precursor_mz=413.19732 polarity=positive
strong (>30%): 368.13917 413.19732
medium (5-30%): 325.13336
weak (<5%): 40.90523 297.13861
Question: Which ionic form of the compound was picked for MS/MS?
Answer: [M+H]+
Question: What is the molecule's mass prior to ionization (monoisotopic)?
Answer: 412.1899
Question: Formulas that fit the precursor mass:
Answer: C25H24N4O2 (+0.3 ppm), C14H29FN6O5S (-0.9 ppm), C12H23F3N10O3 (-1.5 ppm), C19H30Cl2N6 (-2.1 ppm), C18H21FN10O (+4.0 ppm); 58 CHNOPSFCl formulas within 5 ppm
Question: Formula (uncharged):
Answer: C25H24N4O2
Question: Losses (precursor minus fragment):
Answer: C2H7N (dimethylamine or ethylamine) to 368.13917
Question: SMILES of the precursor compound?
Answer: CN(C)Cc1cccc(N=C(c2ccccc2)c2c(O)[nH]c3cc(C(N)=O)ccc23)c1
Question: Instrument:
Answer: Orbitrap ID-X
Question: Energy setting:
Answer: NCE 20
